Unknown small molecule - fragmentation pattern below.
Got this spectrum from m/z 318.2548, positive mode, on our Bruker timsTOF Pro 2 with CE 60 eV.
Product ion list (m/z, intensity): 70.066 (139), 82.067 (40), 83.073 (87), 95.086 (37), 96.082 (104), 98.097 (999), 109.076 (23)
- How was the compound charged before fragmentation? [M+H]+
- Molecular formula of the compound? C19H31N3O
- What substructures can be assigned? amide, tertiary amine, aniline nitrogen, benzene ring, piperidine
- Suggested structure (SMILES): CC(C)C(C)CC(=O)Nc1ccccc1NC1CCN(C)CC1
